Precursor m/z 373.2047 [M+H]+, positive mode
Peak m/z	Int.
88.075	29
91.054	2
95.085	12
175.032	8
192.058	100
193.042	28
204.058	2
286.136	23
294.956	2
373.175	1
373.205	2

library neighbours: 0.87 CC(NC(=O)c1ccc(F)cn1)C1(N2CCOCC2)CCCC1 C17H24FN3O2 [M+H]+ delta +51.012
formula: C17H26F2N4O3
smiles: Cn1nc(C(=O)NCC2(N3CCOCC3)CCCCC2)cc1OC(F)F
instrument: Orbitrap ID-X
collision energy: 30% (normalized)
